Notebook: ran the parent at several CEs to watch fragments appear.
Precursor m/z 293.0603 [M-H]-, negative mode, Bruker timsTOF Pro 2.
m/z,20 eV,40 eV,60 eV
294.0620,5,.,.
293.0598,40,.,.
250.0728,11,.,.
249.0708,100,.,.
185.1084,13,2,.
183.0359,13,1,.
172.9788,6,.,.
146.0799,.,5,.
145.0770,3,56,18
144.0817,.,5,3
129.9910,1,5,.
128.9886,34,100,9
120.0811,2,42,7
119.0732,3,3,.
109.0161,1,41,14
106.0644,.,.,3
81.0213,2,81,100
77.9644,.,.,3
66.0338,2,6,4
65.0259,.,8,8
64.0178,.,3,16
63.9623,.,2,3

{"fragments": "249.0708 C12H13N2O2S-; 183.0359 C8H9NO2S-; 128.9886 C4H3NO2S-; 120.0811 C8H10N-; 109.0161 C5H3NO2-; 64.0178 C4H2N-", "formula": "C13H14N2O4S", "smiles": "Cc1ccc(C)c(NS(=O)(=O)c2c[nH]c(C(=O)O)c2)c1"}
